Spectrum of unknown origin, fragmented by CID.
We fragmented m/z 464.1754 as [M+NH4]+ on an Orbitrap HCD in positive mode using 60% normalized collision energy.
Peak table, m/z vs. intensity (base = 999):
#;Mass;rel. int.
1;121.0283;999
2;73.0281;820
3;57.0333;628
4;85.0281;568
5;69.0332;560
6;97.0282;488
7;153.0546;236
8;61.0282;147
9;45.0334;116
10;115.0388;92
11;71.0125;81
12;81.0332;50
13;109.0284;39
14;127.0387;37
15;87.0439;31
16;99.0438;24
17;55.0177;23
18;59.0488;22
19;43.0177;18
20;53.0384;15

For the [M+NH4]+ case the neutral comes to 464.1754 - 18.0338 = 446.1416 Da.
Tolerance 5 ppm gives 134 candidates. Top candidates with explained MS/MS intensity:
C25H28Cl2O3 +0.1 ppm, 100%
C16H18N10O6 +1.1 ppm, 100%
C19H26O12 -1.9 ppm, 100%
Coverage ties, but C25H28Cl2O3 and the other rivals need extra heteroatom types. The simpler C19H26O12 is right (-1.9 ppm; RDBE 7).
How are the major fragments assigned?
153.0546 C8H9O3+, loss of C11H21NO9
121.0283 C7H5O2+, loss of C12H25NO10
97.0282 C5H5O2+, loss of C14H25NO10
85.0281 C4H5O2+, loss of C15H25NO10
73.0281 C3H5O2+, loss of C16H25NO10
69.0332 C4H5O+, loss of C15H25NO11
57.0333 C3H5O+, loss of C16H25NO11
Structural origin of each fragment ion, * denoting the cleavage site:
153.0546 *Oc1ccccc1C(=O)OC
73.0281 *CC(O)C(*)O
What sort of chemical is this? Organooxygen compounds / Carbohydrates and carbohydrate conjugates
The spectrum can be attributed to Gaultherin, C19H26O12, COC(=O)c1ccccc1OC1OC(COC2OCC(O)C(O)C2O)C(O)C(O)C1O.
